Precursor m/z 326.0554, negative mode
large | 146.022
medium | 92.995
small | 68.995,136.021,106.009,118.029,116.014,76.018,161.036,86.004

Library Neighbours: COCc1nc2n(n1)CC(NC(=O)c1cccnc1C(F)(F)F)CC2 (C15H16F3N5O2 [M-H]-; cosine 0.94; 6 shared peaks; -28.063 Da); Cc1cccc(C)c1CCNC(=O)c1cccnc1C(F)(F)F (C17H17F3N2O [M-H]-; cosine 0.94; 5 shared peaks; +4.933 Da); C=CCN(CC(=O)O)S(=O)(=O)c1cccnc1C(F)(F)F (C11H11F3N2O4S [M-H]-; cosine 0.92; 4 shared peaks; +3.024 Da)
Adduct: [M-H]-
Formula: C14H9F4N3O2
Groups: amide, benzene ring, pyridine, trifluoromethyl, aryl fluoride
Smiles: NC(=O)c1ccc(NC(=O)c2cccnc2C(F)(F)F)c(F)c1
Instrument: Bruker timsTOF Pro 2
Collision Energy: 60 eV
Ccs: 167.7
